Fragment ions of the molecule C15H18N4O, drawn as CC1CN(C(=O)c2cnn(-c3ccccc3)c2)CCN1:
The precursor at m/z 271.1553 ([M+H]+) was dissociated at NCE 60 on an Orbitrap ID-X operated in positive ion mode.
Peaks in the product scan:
Mz <- c(77.0386, 89.0385, 95.0490, 104.0494, 105.0446, 115.0542, 116.0494, 128.0494, 129.0447, 134.0600, 142.0525, 143.0604, 144.0444, 171.0554)
abundance <- c(22, 41, 103, 103, 21, 56, 291, 58, 78, 44, 28, 93, 104, 1000)
ann <- c("C6H5+", NA, "C6H7O+", NA, NA, NA, NA, "C9H6N+", NA, NA, "C9H6N2+", "C9H7N2+", NA, "C10H7N2O+")
